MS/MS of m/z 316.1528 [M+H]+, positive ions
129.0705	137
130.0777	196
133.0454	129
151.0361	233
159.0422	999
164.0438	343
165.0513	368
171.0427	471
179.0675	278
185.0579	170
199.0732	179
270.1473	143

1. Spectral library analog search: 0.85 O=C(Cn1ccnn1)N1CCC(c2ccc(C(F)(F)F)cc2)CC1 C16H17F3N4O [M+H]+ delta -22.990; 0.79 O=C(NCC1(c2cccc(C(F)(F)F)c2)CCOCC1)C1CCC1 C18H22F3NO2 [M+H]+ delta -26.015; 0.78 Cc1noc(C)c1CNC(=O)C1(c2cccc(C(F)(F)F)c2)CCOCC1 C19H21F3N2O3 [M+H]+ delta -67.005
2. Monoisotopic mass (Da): 315.1446
3. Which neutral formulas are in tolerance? C13H22ClN5O2 (-2.2 ppm), C16H20F3NO2 (+2.9 ppm), C8H19F2N7O4 (-3.6 ppm); 34 CHNOPSFCl formulas within 10 ppm
4. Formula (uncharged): C16H20F3NO2
5. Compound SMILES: c1(C(F)(F)F)ccc(C2CCN(C(CC)C(=O)O)CC2)cc1
6. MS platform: Bruker timsTOF Pro 2
7. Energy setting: 60 eV
8. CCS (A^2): 175.4
